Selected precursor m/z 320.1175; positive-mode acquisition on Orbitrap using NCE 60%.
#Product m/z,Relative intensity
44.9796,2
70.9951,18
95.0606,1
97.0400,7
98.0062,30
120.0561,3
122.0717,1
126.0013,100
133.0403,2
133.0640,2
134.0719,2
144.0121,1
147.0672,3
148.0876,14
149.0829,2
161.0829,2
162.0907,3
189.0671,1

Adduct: [M+H]+
Ion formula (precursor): C14H18N5O2S+
Best-fit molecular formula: C14H17N5O2S
Functional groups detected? amide, methoxy, aniline nitrogen, piperazine, thiazole
Identify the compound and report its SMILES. COCc1ncsc1C(=O)N1CCN(c2cnccn2)CC1
